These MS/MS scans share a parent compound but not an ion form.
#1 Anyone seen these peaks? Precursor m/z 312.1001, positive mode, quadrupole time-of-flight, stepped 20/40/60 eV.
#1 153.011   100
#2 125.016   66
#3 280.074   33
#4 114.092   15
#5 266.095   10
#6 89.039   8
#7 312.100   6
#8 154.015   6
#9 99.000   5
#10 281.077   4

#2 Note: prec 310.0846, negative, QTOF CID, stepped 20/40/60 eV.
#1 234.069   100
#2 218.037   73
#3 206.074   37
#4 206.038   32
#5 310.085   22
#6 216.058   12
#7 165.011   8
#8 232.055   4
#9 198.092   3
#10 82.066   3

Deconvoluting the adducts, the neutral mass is 311.0928 from 312.1001 as [M+H]+, 311.0919 from 310.0846 as [M-H]-.
formula: C15H18ClNO4
fragments: from the [M+H]+ precursor, 280.074 C14H15ClNO3+, 266.095 C14H17ClNO2+, 153.011 C8H6ClO+, 125.016 C7H6Cl+, 114.092 C6H12NO+
name: 1-(5-chloro-2-methylbenzoyl)-2-(methoxymethyl)pyrrolidine-2-carboxylic acid
smiles: COCC1(C(=O)O)CCCN1C(=O)c1cc(Cl)ccc1C
